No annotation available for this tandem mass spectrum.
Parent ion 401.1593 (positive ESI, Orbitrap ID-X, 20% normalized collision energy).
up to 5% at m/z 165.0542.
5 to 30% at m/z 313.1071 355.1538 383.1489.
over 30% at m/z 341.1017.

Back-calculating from [M+H]+, 401.1593 - 1.0073 yields a neutral mass of 400.1520 Da.
Candidate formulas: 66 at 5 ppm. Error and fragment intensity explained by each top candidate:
C20H26F2O4S +0.1 ppm, 100%
C22H24O7 -0.4 ppm, 100%
C15H24N6O5S -2.2 ppm, 100%
Coverage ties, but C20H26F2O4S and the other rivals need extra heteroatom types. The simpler C22H24O7 is right (-0.4 ppm; RDBE 11).
Annotated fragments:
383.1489 C22H23O6+, loss of water (H2O)
355.1538 C21H23O5+, loss of CH2O2
341.1017 C19H17O6+, loss of C3H8O
313.1071 C18H17O5+, loss of C4H8O2
Predicted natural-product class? Shikimates and Phenylpropanoids; Lignans
Final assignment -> Heteroclitin G, C22H24O7, C12=CC(OC)=C(OC)C(=O)C13c1c(cc4c(c1OC)OCO4)C(O)C3(C)C(C)C2
